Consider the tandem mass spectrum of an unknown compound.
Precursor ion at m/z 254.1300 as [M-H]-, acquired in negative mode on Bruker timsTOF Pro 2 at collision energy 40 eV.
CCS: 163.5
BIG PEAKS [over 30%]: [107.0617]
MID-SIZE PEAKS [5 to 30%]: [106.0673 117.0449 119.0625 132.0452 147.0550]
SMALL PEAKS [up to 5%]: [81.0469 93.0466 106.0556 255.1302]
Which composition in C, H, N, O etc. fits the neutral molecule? C15H17N3O. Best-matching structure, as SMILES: Cc1ccccc1NC(=O)Cn1ccnc1C1CC1.
